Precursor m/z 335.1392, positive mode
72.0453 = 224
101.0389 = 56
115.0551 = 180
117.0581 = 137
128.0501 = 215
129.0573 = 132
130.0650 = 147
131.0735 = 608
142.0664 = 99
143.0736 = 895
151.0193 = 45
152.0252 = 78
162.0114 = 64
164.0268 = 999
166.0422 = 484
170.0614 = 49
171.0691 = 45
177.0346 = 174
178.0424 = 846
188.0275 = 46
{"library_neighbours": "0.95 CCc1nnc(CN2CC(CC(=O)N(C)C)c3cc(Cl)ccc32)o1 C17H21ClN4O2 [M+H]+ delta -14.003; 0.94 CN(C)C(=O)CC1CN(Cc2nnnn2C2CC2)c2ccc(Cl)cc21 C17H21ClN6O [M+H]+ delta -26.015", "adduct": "[M+H]+", "candidate_formulas": "C18H20F2N2S (+1.2 ppm), C15H19ClN6O (+3.1 ppm), C20H18F4 (-7.6 ppm); 66 CHNOPSFCl formulas within 10 ppm", "formula": "C15H19ClN6O", "groups": "amide; aniline nitrogen; benzene ring; aryl chloride", "smiles": "n1(C)nnnc1CN1CC(CC(=O)N(C)C)c2cc(Cl)ccc21", "name": "2-{5-chloro-1-[(1-methyl-1H-1,2,3,4-tetrazol-5-yl)methyl]-2,3-dihydro-1H-indol-3-yl}-N,N-dimethylacetamide", "instrument": "Bruker timsTOF Pro 2", "collision_energy": "60 eV", "ccs": "173.5"}
